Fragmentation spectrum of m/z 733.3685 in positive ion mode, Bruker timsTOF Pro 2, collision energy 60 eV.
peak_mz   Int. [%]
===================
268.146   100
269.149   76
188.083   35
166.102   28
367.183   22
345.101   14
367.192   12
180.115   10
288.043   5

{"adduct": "[2M+H]+", "formula": "C19H22N6O2", "fragments": "188.083 C10H10N3O+; 180.115 C9H14N3O+", "rdbe": "12", "smiles": "C1(C2CCN(c3nc4c(cc3C#N)CCOC4)C2c2n[nH]c(=O)n2C)CC1"}
